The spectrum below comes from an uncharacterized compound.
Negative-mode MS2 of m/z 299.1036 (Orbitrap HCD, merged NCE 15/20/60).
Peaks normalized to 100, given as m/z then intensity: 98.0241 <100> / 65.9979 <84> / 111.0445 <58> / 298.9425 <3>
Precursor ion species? [M-H]-. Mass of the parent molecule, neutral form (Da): 300.1110. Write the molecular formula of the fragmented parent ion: C16H15N2O4-. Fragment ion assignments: 111.0445 C6H7O2-, 98.0241 C4H4NO2-, 65.9979 C3NO-. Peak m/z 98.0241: C4H4NO2-. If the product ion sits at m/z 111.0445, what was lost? C10H8N2O2. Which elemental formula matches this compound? C16H16N2O4. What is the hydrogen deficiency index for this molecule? 10. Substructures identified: ester; ketone; methoxy; pyridine. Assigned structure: C1(c2cccnc2)C(C(=O)OC)=C(N)OC2=C1C(=O)CCC2.
